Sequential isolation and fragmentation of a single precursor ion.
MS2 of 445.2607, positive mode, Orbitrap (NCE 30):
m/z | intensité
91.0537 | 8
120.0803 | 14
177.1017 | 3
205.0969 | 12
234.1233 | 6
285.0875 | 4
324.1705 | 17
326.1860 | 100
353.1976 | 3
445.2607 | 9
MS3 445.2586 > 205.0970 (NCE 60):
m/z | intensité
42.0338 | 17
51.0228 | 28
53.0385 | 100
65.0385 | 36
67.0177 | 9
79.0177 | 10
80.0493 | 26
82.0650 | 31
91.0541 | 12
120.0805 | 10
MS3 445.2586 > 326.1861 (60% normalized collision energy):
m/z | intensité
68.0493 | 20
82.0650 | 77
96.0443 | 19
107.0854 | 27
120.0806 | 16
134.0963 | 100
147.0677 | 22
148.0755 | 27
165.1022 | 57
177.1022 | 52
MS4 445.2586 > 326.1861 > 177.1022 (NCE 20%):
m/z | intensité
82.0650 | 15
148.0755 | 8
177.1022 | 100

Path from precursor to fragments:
C27H33N4O2+ -(C16H20N2)-> C11H13N2O2+
C27H33N4O2+ -(C8H9N)-> C19H24N3O2+ -(C9H11NO)-> C10H13N2O+
1. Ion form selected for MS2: [M+H]+
2. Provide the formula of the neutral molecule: C27H32N4O2
3. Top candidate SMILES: Cc1ccc(NC(=O)Cn2c(C(C)C)nc3c(c2=O)CN(Cc2ccccc2)CC3)cc1C
